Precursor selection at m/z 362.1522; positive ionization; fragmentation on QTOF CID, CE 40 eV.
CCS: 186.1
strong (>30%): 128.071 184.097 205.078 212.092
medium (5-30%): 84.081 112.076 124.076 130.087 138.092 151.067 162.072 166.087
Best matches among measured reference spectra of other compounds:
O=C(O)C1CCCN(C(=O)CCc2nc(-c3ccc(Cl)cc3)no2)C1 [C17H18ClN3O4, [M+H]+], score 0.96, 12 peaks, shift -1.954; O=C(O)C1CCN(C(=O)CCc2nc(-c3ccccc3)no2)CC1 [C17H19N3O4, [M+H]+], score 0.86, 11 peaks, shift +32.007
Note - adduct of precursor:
[M+H]+
Give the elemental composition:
C18H20FN3O4
Compound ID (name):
1-{3-[3-(3-fluoro-4-methylphenyl)-1,2,4-oxadiazol-5-yl]propanoyl}piperidine-3-carboxylic acid
In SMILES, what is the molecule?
N1(C(=O)CCc2nc(-c3ccc(C)c(F)c3)no2)CCCC(C(=O)O)C1
